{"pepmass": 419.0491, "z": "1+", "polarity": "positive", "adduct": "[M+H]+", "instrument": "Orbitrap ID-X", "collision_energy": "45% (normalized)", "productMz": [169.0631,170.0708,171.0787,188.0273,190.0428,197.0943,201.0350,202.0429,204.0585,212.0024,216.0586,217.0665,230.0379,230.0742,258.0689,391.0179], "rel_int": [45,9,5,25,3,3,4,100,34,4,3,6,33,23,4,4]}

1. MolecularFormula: C19H16Cl2N4OS
2. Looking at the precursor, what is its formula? C19H17Cl2N4OS+
3. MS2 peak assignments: 230.0742 C12H12N3S+; 230.0379 C11H8N3OS+; 217.0665 C11H11N3S+; 204.0585 C10H10N3S+; 202.0429 C10H8N3S+; 188.0273 C9H6N3S+; 170.0708 C10H8N3+; 169.0631 C10H7N3+
4. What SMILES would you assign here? N#Cc1cc2c(nc1SCC(=O)Nc1cc(Cl)ccc1Cl)C1CCN2CC1
